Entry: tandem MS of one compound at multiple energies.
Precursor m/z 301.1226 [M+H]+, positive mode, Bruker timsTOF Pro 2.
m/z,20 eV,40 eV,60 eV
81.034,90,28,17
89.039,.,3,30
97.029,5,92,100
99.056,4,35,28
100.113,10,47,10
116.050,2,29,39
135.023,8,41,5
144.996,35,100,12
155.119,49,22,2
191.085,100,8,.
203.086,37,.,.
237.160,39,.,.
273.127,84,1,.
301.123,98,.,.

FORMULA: C13H20N2O4S
SMILES: Cc1ccc(S(=O)(=O)N2CCN(CC(C)C)C(=O)C2)o1
